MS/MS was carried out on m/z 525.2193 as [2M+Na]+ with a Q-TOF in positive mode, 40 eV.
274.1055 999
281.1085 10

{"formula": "C13H17NO4", "fragments": "274.1055 C13H17NNaO4+"}
